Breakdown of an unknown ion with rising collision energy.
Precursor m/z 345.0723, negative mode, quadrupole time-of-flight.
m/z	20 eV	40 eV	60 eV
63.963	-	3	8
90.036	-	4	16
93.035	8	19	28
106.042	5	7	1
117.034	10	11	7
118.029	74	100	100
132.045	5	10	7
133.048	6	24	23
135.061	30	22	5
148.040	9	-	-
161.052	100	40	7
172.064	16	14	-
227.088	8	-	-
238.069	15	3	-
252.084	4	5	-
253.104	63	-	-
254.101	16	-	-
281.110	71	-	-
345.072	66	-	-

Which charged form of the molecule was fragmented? [M-H]-. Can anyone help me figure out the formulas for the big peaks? 135.061 C9H8F-; 118.029 C7H4NO-; 117.034 C8H5O-. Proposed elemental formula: C17H15FN2O3S. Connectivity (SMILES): O=S(=O)(Cc1noc2ccccc12)NC1CC1c1ccc(F)cc1. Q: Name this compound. 1-(1,2-benzoxazol-3-yl)-N-[(1R,2S)-2-(4-fluorophenyl)cyclopropyl]methanesulfonamide.
